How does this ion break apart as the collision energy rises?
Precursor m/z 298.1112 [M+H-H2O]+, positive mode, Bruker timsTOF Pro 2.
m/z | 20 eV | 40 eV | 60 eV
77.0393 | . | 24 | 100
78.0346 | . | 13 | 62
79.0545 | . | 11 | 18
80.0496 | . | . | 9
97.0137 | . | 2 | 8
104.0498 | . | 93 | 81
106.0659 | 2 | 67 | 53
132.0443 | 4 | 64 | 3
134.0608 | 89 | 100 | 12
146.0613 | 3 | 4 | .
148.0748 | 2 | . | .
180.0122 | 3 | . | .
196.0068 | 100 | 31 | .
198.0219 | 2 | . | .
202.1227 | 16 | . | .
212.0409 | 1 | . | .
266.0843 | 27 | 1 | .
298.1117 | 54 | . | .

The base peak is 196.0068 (C8H6NO3S+) when the collision energy is low and 77.0393 (C6H5+) when it is high.
Interpreted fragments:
266.0843 C13H16NO3S+, 196.0068 C8H6NO3S+, 134.0608 C8H8NO+, 132.0443 C8H6NO+, 106.0659 C7H8N+, 104.0498 C7H6N+, 79.0545 C6H7+, 77.0393 C6H5+
Elemental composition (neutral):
C14H21NO5S
What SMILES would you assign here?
COC(CS(=O)(=O)Nc1ccc(C(=O)O)c(C)c1)C(C)C
